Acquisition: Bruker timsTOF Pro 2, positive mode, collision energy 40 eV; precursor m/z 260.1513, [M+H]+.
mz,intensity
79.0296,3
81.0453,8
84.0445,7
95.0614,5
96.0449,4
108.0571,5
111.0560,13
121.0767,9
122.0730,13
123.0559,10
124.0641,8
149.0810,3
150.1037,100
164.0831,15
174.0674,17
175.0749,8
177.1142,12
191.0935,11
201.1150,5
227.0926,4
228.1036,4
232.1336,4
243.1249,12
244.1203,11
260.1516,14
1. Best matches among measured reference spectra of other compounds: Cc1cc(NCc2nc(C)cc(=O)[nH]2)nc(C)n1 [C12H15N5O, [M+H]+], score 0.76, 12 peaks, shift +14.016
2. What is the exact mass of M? 259.1433
3. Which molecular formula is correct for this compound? C13H17N5O
4. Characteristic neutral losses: H3N (ammonia) to 243.1249
5. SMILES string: Cc1cc(=O)[nH]c(CNc2ccnc(C(C)C)n2)n1
